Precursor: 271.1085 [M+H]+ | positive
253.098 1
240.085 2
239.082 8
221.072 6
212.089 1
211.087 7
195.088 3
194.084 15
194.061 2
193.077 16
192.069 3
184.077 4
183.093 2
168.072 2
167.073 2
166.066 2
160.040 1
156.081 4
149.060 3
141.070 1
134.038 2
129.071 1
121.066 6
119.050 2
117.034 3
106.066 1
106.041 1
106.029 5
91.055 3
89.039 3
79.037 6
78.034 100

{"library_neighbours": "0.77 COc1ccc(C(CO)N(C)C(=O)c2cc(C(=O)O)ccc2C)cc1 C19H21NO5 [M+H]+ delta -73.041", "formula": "C15H14N2O3", "precursor_ion": "C15H15N2O3+", "fragments": "239.082 C14H11N2O2+, 211.087 C13H11N2O+, 194.084 C13H10N2+, 193.077 C13H9N2+, 78.034 C5H4N+", "smiles": "COC(=O)c1ccc(C)c(NC(=O)c2ccccn2)c1", "instrument": "Bruker timsTOF Pro 2", "collision_energy": "40 eV", "ccs": "165.3"}
